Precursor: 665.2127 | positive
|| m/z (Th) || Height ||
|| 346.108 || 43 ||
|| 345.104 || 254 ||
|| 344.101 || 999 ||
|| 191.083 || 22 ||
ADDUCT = [2M+Na]+
NEUTRAL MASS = 321.1113
FORMULA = C18H15N3O3
SMILES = c1cccc(-c2cc(NC(=O)c3cccc(C(=O)NC)c3)no2)c1
INSTRUMENT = Bruker timsTOF Pro 2
COLLISION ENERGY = stepped 20/40/60 eV
CCS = 259.0
